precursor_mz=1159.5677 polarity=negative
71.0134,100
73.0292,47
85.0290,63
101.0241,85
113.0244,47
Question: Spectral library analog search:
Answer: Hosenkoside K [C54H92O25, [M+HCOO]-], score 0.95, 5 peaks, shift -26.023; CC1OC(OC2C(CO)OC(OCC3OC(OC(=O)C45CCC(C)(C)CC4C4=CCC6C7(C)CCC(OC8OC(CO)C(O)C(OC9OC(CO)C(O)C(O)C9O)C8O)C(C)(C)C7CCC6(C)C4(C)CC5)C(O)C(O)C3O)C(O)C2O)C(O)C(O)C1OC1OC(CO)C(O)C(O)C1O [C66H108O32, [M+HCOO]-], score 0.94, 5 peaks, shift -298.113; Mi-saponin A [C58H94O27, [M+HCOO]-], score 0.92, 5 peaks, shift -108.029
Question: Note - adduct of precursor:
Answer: [M+Cl]-
Question: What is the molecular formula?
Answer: C54H92O24
Question: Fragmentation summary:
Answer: 113.0244 C5H5O3-; 101.0241 C4H5O3-; 85.0290 C4H5O2-; 73.0292 C3H5O2-; 71.0134 C3H3O2-
Question: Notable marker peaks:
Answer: 113.0244 = hexuronic-acid or hexose ring fragment
Question: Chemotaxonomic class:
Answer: Steroidal glycosides
Question: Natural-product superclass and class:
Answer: Terpenoids > Triterpenoids
Question: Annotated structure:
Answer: CC(CCC(OC1OC(CO)C(O)C(O)C1OC1OC(CO)C(O)C(O)C1O)C(C)(C)O)C1CCC2(C)C3CC=C4C(CCC(OC5OC(COC6OC(CO)C(O)C(O)C6O)C(O)C(O)C5O)C4(C)C)C3(C)C(O)CC12C
Question: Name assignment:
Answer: Mogroside IV
Question: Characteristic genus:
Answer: Siraitia
Question: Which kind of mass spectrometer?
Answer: Orbitrap ID-X
Question: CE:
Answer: NCE 60%
